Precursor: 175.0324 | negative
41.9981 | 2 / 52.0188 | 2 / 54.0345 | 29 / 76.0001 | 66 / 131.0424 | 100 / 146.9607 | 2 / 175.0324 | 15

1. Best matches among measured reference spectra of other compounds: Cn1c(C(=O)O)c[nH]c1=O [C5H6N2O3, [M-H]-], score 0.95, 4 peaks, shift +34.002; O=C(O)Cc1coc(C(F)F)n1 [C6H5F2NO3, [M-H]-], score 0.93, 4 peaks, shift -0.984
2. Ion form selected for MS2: [M-H]-
3. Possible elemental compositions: C6H6F2N2O2 (-0.3 ppm), C11H9Cl (+2.3 ppm), C7H10FO2P (-3.2 ppm), C8H10ClFO (-4.2 ppm)
4. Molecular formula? C6H6F2N2O2
5. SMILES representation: Cn1nc(C(F)F)cc1C(=O)O
6. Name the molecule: 3-(DIFLUOROMETHYL)-1-METHYL-1H-PYRAZOLE-5-CARBOXYLIC ACID
7. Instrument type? Orbitrap ID-X
8. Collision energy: NCE 15/20/60 merged
